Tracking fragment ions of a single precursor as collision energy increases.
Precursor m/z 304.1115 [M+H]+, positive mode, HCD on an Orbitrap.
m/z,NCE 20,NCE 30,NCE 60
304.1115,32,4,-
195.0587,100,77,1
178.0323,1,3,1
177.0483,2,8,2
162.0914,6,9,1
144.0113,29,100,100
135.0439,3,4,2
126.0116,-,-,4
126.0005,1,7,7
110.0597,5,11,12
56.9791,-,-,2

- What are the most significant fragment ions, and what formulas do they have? 195.0587 C9H11N2OS+; 110.0597 C6H8NO+
- Formula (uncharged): C15H17N3O2S
- Best-matching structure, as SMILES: Cc1ccc(OC2CCN(C(=O)c3csc(C)n3)C2)nc1
